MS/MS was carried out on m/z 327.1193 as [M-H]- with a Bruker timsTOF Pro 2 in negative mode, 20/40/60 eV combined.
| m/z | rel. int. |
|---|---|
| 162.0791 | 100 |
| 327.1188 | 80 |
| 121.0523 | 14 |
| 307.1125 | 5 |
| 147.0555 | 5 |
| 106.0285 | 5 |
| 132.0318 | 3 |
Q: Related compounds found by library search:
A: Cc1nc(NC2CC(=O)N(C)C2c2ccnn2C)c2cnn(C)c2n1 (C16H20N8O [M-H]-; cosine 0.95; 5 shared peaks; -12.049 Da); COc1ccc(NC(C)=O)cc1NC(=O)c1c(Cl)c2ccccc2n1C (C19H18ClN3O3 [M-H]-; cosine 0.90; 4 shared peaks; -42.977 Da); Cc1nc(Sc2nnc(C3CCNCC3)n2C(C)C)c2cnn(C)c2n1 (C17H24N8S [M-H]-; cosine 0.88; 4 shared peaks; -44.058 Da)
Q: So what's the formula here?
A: C13H15F3N6O
Q: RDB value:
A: 8
Q: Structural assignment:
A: Cc1nc(NC2CC(=O)N(CC(F)(F)F)C2)c2cnn(C)c2n1
